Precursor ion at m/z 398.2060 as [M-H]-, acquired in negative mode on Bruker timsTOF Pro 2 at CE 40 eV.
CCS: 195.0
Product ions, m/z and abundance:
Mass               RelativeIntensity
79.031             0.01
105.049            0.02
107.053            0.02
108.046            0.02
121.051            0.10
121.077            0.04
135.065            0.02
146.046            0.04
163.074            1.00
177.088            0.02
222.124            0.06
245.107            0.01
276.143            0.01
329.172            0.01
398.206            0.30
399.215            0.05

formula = C18H25N9O2
smiles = COCCN1C(=O)CC(CNc2nc(N)nc3c2cnn3C)C1c1cnn(C)c1
